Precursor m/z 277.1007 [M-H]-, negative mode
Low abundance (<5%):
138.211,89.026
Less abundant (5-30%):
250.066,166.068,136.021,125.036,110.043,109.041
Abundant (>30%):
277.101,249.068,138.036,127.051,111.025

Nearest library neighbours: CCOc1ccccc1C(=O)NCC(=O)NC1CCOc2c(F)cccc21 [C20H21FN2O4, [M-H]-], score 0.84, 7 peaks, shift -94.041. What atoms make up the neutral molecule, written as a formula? C14H15FN2O3. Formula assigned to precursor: C14H14FN2O3-. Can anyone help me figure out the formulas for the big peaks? 249.068 C12H10FN2O3-; 138.036 C7H5FNO-; 136.021 C7H3FNO-; 127.051 C5H7N2O2-; 111.025 C6H4FO-. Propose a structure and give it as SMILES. O=C1CCC(C(=O)NC2CCOc3c(F)cccc32)N1. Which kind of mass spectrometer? Bruker timsTOF Pro 2. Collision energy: 20/40/60 eV combined. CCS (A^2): 174.2.
